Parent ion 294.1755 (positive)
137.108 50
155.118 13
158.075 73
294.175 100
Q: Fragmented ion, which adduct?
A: [M+H]+
Q: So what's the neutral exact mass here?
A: 293.1674
Q: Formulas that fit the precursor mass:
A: C15H29Cl2N (+1.8 ppm), C14H23N5S (+2.8 ppm), C12H25FN3O2P (+4.7 ppm); 6 CHNOPSFCl formulas within 5 ppm
Q: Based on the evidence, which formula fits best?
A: C14H23N5S
Q: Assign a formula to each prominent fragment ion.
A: 158.075 C6H12N3S+, 137.108 C8H13N2+
Q: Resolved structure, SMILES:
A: CCCc1nsc(N(C)Cc2cc(C(C)(C)C)n[nH]2)n1
Q: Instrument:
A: Orbitrap ID-X
Q: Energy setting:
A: NCE 20
